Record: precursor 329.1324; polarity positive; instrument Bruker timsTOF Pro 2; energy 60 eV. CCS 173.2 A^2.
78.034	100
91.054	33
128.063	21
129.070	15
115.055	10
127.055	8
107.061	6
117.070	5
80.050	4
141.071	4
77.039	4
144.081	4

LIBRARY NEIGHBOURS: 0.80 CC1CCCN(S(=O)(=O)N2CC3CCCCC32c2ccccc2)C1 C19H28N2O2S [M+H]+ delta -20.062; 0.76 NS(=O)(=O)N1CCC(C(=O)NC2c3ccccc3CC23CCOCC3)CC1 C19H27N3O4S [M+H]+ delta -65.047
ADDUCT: [M+H]+
FORMULA: C18H20N2O2S
FRAGMENTS: 128.063 C10H8+; 91.054 C7H7+; 78.034 C5H4N+
SMILES: O=S(=O)(c1ccccn1)N1CC(c2ccccc2)C2(CCC2)C1
